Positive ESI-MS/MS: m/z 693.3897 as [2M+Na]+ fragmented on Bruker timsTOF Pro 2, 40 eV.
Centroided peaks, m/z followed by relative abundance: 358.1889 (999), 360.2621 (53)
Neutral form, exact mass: 335.1998
What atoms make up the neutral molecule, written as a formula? C21H25N3O
Key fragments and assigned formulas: 358.1889 C21H25N3NaO+
